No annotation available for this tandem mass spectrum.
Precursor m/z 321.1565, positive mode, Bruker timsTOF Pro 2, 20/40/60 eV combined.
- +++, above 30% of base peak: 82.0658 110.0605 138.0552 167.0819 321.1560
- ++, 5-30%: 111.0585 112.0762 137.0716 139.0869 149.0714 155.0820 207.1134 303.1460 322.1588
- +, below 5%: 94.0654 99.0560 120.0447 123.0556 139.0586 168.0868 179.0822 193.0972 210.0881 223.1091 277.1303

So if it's [M+H]+, the molecule itself is 321.1565 - 1.0073 = 320.1492 Da.
At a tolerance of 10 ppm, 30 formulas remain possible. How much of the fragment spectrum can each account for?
C15H20N4O4 +2.4 ppm, 80%
C9H21N8O3P +5.6 ppm, 78%
C14H23F2N2O2P +8.4 ppm, 75%
C10H18F2N8O2 -8.9 ppm, 77%
Fragment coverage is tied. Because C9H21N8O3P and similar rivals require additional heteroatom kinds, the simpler C15H20N4O4 is chosen (+2.4 ppm; RDBE 8).
Candidate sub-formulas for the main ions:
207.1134 C11H15N2O2+, loss of C4H6N2O2
167.0819 C8H11N2O2+, loss of C7H10N2O2
138.0552 C7H8NO2+, loss of C8H13N3O2
110.0605 C6H8NO+, loss of C9H13N3O3
82.0658 C5H8N+, loss of C10H13N3O4
Annotation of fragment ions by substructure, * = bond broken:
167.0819 *C1COCC1Oc1cnn(C)c1
138.0552 *C(=O)c1oc(CC)nc1C
110.0605 *c1oc(CC)nc1C
Pretty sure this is CCc1nc(C)c(C(=O)NC2COCC2Oc2cnn(C)c2)o1 - formula checks out as C15H20N4O4.
Note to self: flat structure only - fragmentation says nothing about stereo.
